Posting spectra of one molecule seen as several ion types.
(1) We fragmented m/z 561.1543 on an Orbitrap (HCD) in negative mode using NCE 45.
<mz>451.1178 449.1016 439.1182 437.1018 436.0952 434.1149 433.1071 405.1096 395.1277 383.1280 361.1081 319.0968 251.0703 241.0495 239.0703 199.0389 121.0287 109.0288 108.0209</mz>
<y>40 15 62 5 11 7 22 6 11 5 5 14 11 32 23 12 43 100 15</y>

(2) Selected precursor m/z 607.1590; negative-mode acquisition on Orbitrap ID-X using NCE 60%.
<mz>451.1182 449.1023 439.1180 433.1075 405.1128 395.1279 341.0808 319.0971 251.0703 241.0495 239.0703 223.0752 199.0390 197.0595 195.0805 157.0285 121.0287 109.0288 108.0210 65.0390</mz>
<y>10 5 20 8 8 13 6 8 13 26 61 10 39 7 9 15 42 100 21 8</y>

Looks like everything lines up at 562.1616 from 561.1543 as [M-H]-, 562.1608 from 607.1590 as [M+HCOO]- neutral.
From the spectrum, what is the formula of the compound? C34H26O8
What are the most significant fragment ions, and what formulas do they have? from the [M+HCOO]- precursor, 241.0495 C14H9O4-; 239.0703 C15H11O3-; 199.0390 C12H7O3-; 121.0287 C7H5O2-; 109.0288 C6H5O2-
Class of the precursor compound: Phenylpropanoids and polyketides / 2-arylbenzofuran flavonoids
Structural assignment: CC1=CC2c3c(O)cc(-c4cc5ccc(O)cc5o4)cc3OC3(c4ccc(O)cc4O)Oc4cc(O)ccc4C(C1)C23
Putative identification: Albanol A
